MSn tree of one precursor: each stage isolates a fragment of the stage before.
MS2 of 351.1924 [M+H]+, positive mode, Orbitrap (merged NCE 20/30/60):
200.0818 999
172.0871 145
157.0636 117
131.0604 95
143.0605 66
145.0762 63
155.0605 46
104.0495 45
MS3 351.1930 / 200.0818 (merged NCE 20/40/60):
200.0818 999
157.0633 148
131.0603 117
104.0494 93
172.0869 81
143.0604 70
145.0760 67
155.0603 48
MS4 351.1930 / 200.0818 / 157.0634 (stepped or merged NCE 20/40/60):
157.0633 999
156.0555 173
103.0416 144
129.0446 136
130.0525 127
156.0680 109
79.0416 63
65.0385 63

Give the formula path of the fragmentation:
C19H23N6O+, minus C8H13N3 gives C11H10N3O+, minus C2H3O gives C9H7N3+
formula: C19H22N6O
smiles: N(c1ccc(C(=O)N2CCC(c3ncc[nH]3)CC2)cc1)c1ccn(C)n1
